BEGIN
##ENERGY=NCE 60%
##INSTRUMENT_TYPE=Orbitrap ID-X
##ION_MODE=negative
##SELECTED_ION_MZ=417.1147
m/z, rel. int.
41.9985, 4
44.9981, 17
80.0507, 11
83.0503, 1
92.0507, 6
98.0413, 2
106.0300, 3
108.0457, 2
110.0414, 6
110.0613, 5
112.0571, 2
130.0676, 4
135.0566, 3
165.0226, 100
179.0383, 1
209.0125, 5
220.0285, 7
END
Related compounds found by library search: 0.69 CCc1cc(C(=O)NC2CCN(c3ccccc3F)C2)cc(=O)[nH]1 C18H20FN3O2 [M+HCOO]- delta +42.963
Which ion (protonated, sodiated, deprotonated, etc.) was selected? [M+HCOO]-
Formulas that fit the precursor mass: C16H19ClF2N4O2 (+0.1 ppm), C8H21Cl2F3N8O (-0.7 ppm), C11H17ClN10O3 (-2.3 ppm), C19H18ClFN4O (+3.2 ppm); 62 CHNOPSFCl formulas within 5 ppm
MolecularFormula: C16H19ClF2N4O2
PRECURSOR_FORMULA: C17H20ClF2N4O4-
What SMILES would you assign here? Cn1c(CNC(=O)N2CCC(F)(F)C(CO)C2)nc2cccc(Cl)c21
